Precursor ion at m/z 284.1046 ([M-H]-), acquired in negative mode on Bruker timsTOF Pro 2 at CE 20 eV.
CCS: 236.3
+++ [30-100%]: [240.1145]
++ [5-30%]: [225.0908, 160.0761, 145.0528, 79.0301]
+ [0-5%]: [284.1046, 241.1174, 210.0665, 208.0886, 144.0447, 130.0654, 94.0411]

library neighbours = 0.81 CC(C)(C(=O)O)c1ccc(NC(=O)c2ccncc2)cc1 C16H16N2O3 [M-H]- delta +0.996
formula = C15H15N3O3
precursor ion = C15H14N3O3-
fragments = 240.1145 C14H14N3O-; 208.0886 C13H10N3-; 160.0761 C10H10NO-; 145.0528 C9H7NO-; 94.0411 C4H4N3-; 79.0301 C4H3N2-
neutral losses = CO2 (carbon dioxide) to 240.1145
smiles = COc1cccc2c1CCN(c1ncncc1C(=O)O)C2
